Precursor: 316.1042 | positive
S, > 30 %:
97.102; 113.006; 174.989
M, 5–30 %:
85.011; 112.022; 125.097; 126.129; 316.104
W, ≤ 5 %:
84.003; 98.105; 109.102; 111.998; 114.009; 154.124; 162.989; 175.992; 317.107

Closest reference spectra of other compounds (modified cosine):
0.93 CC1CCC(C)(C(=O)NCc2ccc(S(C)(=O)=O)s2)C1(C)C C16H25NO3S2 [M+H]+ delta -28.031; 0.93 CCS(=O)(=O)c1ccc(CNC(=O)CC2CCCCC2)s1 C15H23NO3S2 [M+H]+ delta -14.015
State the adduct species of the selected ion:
[M+H]+
Molecular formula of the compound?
C14H21NO3S2
Fragment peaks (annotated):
174.989 C6H7O2S2+; 126.129 C8H16N+; 125.097 C8H13O+; 97.102 C7H13+; 85.011 C4H5S+
Propose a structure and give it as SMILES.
CC1CCC(C(=O)NCc2ccc(S(C)(=O)=O)s2)CC1
Which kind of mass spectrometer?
Bruker timsTOF Pro 2
Which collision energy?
stepped 20/40/60 eV
Collision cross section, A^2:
182.0
